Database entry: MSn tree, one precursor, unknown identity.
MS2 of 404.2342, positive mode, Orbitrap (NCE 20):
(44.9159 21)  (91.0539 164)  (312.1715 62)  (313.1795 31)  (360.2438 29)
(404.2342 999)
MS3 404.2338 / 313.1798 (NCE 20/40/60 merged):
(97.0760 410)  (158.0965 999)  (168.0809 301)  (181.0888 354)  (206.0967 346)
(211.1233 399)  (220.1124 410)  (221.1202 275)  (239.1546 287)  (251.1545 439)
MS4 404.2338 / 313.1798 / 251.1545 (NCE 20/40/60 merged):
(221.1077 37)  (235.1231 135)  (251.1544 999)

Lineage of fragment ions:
C25H30N3O2+, minus C7H7 gives C18H23N3O2+, minus CH4NO2 gives C17H19N2+
ADDUCT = [M+H]+
FORMULA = C25H29N3O2
CLASS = Indoloquinolines
NAME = metergoline
SMILES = CN1CC(CNC(=O)OCc2ccccc2)CC2c3cccc4c3c(cn4C)CC21
